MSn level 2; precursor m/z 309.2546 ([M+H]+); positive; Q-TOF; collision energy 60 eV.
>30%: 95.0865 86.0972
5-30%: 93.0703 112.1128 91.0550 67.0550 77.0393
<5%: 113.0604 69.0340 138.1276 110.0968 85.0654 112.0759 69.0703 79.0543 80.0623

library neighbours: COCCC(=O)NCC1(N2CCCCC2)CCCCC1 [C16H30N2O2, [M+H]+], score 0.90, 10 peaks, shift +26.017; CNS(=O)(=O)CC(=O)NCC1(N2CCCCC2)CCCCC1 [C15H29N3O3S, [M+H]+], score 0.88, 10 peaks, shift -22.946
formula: C18H32N2O2
fragments: 113.0604 C6H9O2+; 112.1128 C7H14N+; 95.0865 C7H11+; 93.0703 C7H9+; 91.0550 C7H7+; 86.0972 C5H12N+; 77.0393 C6H5+; 67.0550 C5H7+
smiles: CC1OCCC1C(=O)NCC1(N2CCCCC2)CCCCC1
